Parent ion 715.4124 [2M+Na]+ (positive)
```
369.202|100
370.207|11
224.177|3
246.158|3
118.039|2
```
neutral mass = 346.2117
formula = C17H26N6O2
smiles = C1CN(C(C)C(=O)Nc2ncccn2)CCC1N1CCN(CC)C1=O
instrument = Bruker timsTOF Pro 2
collision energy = 20/40/60 eV combined
ccs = 263.9
